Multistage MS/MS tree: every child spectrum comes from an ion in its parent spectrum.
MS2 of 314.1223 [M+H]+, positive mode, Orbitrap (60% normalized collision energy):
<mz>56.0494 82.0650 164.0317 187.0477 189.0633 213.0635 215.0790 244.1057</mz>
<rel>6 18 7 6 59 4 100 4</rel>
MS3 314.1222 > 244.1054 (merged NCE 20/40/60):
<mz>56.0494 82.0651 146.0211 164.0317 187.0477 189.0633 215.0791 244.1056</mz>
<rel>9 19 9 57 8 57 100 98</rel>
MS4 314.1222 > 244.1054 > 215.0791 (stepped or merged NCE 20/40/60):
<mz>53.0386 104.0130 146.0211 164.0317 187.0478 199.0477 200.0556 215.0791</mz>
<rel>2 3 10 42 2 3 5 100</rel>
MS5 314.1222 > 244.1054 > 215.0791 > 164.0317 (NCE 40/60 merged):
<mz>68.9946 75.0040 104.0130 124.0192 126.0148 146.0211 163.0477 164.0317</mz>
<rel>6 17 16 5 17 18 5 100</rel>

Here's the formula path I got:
C13H15F3N5O+ -(C2H2N2O)-> C11H13F3N3+ -(CH3N)-> C10H10F3N2+ -(CH6FN)-> C9H4F2N+
Which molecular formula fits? C13H14F3N5O. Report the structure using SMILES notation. FC(F)(F)c1ccc(N2CCN(Cc3nnco3)CC2)nc1.
